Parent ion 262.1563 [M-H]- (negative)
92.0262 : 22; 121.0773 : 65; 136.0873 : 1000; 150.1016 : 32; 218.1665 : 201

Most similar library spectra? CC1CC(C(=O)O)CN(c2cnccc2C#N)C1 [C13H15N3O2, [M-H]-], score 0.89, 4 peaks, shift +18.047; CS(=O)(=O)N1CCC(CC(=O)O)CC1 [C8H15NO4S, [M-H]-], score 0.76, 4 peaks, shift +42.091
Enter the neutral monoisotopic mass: 263.1634
Elemental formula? C14H21N3O2
Precursor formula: C14H20N3O2-
What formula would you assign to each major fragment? 218.1665 C13H20N3-, 136.0873 C7H10N3-, 121.0773 C7H9N2-
Assigned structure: CC(C)c1nccc(N2CCCCC2CC(=O)O)n1
MS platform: Bruker timsTOF Pro 2
CE: 40 eV
Collision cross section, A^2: 174.3
